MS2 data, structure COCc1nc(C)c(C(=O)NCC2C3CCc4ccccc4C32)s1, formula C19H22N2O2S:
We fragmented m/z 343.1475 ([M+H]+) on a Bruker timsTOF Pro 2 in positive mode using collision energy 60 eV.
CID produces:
70.995	48
91.055	55	C7H7+
95.991	59	C4H2NS+
112.022	83	C5H6NS+
115.055	57	C9H7+
127.055	30	C10H7+
128.063	92	C10H8+
129.071	100	C10H9+
137.018	39	C6H5N2S+
141.071	40	C11H9+
153.070	32	C12H9+
155.086	30	C12H11+
CCS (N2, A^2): 191.6
